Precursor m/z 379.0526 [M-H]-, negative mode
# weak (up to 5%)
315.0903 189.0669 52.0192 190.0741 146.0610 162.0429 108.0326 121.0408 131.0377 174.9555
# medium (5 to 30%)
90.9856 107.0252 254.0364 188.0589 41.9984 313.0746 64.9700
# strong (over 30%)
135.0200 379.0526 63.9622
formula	C17H17ClN2O4S
diagnostic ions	41.9984 = cyanate
rdbe	10
groups	amide, sulfone, benzene ring, pyridine, aryl chloride
smiles	O=C(Nc1ccc(=O)n(Cc2ccccc2Cl)c1)C1CCS(=O)(=O)C1
instrument	Orbitrap ID-X, MSn scans merged into one pseudo-MS2
collision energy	stepped or merged NCE 20/40/45/60
